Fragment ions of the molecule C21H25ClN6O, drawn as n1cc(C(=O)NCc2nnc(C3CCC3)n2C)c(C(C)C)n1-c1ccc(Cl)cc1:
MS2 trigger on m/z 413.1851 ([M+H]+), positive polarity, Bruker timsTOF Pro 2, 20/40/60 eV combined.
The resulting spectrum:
247.0638,100 [C13H12ClN2O+]; 413.1864,41 [C21H26ClN6O+]; 231.0323,10 [C12H8ClN2O+]; 197.0713,8 [C12H9N2O+]; 211.0868,5 [C13H11N2O+]; 232.0388,5; 219.0675,4 [C12H12ClN2+]; 203.0378,3 [C11H8ClN2+]; 178.0400,3; 179.0241,3
